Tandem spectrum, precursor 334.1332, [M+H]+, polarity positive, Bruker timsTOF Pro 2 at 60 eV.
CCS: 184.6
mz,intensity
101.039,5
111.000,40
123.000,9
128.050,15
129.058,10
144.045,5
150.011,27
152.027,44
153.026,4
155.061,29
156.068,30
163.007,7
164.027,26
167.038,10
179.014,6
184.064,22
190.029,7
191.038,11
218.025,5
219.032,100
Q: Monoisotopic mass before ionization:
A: 333.1244
Q: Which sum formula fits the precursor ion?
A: C17H21ClN3O2+
Q: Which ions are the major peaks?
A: 219.032 C11H8ClN2O+, 156.068 C10H8N2+, 111.000 C6H4Cl+
Q: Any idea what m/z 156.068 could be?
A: C10H8N2+
Q: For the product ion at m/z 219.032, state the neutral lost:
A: C6H13NO
Q: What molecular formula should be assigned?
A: C17H20ClN3O2
Q: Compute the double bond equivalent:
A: 9
Q: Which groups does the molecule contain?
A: amide, benzene ring, pyrazole, aryl chloride
Q: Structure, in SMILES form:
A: Cc1c(C(=O)NCC2CCCOC2)cnn1-c1cccc(Cl)c1
